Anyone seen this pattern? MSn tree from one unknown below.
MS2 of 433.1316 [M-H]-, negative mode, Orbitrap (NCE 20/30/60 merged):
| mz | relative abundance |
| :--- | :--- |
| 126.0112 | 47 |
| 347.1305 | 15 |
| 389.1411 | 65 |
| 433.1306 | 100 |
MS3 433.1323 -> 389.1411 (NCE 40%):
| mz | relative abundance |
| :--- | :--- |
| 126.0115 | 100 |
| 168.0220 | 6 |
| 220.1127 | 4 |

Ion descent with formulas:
C25H22ClN2O3- -(CO2)-> C24H22ClN2O-
Give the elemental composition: C25H23ClN2O3. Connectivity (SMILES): CC(=O)N1c2ccc(-c3ccc(C(=O)O)cc3)cc2C(Nc2ccc(Cl)cc2)CC1C.
